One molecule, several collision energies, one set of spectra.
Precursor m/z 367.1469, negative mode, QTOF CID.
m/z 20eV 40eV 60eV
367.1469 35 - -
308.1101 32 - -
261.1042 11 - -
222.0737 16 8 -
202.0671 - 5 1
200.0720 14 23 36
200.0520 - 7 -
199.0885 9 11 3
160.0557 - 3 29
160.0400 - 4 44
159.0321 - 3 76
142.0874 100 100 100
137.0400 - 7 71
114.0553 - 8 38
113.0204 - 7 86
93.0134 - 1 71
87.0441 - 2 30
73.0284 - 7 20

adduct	[M-H]-
formula	C18H22F2N2O4
smiles	CC(=O)NC(CC(=O)N(CC(C)C(=O)O)C1CC1)c1c(F)cccc1F
